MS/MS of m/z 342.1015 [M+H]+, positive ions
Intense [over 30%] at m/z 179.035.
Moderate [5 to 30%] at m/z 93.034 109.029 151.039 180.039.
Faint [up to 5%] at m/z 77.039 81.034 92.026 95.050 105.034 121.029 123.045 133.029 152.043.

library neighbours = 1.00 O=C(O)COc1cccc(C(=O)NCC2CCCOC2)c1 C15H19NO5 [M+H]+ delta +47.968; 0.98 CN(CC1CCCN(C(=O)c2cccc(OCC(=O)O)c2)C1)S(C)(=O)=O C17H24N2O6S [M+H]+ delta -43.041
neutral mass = 341.0933
formula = C15H19NO6S
fragments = 179.035 C9H7O4+; 151.039 C8H7O3+; 93.034 C6H5O+
diagnostic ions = 105.034 = benzoyl; 77.039 = phenyl
groups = carboxylic acid, amide, sulfone, benzene ring
smiles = CC1CN(C(=O)c2cccc(OCC(=O)O)c2)CCS(=O)(=O)C1
name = 2-[3-(6-methyl-1,1-dioxo-1lambda6,4-thiazepane-4-carbonyl)phenoxy]acetic acid
instrument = Bruker timsTOF Pro 2
collision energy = 40 eV
ccs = 171.4
